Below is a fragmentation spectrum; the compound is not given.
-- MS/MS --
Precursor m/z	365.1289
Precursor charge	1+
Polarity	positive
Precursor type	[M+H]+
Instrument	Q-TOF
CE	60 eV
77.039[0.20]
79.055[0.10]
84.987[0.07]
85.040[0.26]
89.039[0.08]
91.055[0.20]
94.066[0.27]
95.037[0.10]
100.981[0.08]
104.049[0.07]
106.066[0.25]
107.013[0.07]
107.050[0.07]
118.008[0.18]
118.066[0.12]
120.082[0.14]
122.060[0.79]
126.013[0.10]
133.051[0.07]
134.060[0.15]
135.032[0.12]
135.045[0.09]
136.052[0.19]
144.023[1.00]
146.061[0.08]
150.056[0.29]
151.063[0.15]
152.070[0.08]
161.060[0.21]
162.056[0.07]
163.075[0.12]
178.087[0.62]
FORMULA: C16H20N4O4S
SMILES: CCCn1c(O)nnc1SC(C)C(=O)Nc1ccc2c(c1)OCCO2
